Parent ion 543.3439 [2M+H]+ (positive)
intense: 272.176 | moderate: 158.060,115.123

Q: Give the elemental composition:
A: C16H21N3O
Q: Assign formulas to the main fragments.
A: 272.176 C16H22N3O+; 158.060 C10H8NO+; 115.123 C6H15N2+
Q: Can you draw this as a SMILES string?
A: Cc1[nH]c2ccccc2c1C(=O)N1CCN(C)CC1C
Q: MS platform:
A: Bruker timsTOF Pro 2
Q: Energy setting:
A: 20 eV
Q: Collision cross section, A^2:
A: 235.8
